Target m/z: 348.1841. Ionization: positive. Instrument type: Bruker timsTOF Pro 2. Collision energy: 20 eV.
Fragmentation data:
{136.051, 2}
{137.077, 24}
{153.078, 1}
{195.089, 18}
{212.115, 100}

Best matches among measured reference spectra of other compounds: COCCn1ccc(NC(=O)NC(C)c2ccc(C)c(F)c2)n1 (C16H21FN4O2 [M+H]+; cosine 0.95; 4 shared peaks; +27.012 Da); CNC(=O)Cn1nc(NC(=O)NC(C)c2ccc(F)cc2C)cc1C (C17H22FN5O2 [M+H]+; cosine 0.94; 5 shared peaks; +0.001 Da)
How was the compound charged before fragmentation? [M+H]+
Neutral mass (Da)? 347.1758
Composition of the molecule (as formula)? C17H22FN5O2
Interpreted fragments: 212.115 C8H14N5O2+; 195.089 C8H11N4O2+; 137.077 C9H10F+
How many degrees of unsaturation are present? 9
Can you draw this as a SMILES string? CNC(=O)Cn1nc(NC(=O)NC(C)c2ccc(C)c(F)c2)cc1C
